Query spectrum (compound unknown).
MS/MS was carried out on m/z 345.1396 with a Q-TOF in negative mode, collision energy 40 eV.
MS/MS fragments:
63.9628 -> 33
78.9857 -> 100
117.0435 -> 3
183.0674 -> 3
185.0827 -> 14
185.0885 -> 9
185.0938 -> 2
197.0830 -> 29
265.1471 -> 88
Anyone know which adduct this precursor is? [M-H]-
Formula: C17H22N4O2S
Structure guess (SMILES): n1cnc(Nc2ccccc2)cc1N1CCCC(S(C)(=O)=O)CC1
